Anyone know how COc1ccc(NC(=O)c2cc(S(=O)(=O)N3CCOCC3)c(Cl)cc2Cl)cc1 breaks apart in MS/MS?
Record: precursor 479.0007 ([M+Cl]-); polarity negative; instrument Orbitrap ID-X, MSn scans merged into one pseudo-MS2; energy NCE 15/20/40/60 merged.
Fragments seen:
tall [>30%]: 443.024 [C18H17Cl2N2O5S-], 293.976 [C10H10Cl2NO3S-]. medium [5-30%]: 479.001, 208.923 [C6H3Cl2O2S-], 160.956, 144.961 [C6H3Cl2-], 64.970 [HO2S-]. short [<5%]: 249.950 [C8H6Cl2NO2S-].
